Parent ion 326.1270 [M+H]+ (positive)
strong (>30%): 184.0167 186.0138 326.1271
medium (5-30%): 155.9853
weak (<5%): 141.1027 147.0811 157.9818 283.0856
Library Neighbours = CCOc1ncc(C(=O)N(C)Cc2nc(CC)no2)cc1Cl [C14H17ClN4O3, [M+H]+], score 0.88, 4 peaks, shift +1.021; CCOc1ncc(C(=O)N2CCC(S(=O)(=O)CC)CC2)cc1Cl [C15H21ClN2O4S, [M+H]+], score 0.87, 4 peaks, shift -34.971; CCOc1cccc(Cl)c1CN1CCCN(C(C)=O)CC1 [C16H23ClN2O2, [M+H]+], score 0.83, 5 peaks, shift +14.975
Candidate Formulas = C15H20ClN3O3 (+1.2 ppm), C9H21ClN7O2P (+4.4 ppm), C11H16ClN9O (+9.5 ppm); 45 CHNOPSFCl formulas within 10 ppm
Formula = C15H20ClN3O3
Fragments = 184.0167 C8H7ClNO2+, 155.9853 C6H3ClNO2+
Groups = amide, tertiary amine, pyridine, piperazine, morpholine, aryl chloride
Smiles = CCOc1ncc(C(=O)N2CCN3CCOCC3C2)cc1Cl
Name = 3-chloro-2-ethoxy-5-{octahydropyrazino[2,1-c][1,4]oxazine-8-carbonyl}pyridine
Instrument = Bruker timsTOF Pro 2
Collision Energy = 20 eV
Ccs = 182.6
